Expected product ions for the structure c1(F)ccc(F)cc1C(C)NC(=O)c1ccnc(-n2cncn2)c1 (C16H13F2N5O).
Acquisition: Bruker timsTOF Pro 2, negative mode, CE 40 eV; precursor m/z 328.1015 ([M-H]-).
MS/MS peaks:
tall (over 30%)	68.0261, 145.0518, 162.0358, 212.0632
medium (5 to 30%)	93.0149, 113.0207, 139.0369, 143.0359, 167.0186, 265.0536, 266.0604, 292.0642, 293.0723
short (up to 5%)	223.0672, 239.0502, 264.0690
Ion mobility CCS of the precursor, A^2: 177.0
